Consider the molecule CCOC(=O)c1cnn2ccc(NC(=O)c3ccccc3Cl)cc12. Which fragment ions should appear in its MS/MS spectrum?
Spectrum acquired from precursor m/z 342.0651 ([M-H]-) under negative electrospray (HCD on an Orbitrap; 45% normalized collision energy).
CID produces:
m/z:41.9980 ab:3 annotation:CNO-; m/z:113.0138 ab:10 annotation:C7HN2-; m/z:132.0559 ab:2 annotation:C7H6N3-; m/z:156.0194 ab:10 annotation:C8H2N3O-; m/z:157.0273 ab:9 annotation:C8H3N3O-; m/z:158.0351 ab:16 annotation:C8H4N3O-; m/z:184.0143 ab:26 annotation:C9H2N3O2-; m/z:202.0248 ab:12 annotation:C9H4N3O3-; m/z:230.0560 ab:100 annotation:C11H8N3O3-; m/z:314.0325 ab:3 annotation:C15H9ClN3O3-; m/z:342.0640 ab:6 annotation:C17H13ClN3O3-
